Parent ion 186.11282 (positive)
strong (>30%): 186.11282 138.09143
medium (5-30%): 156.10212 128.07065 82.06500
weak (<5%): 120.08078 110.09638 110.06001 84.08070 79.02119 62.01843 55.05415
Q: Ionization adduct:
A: [M+H]+
Q: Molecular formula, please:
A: C9H15NO3
Q: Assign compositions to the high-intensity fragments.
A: 156.10212 C8H14NO2+; 138.09143 C8H12NO+; 128.07065 C6H10NO2+; 110.06001 C6H8NO+; 82.06500 C5H8N+
Q: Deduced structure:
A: O=C1C2CCN(CC2)C1(CO)CO
Q: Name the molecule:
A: prima-1
Q: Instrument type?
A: Orbitrap ID-X
Q: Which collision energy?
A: stepped or merged NCE 20/45/60
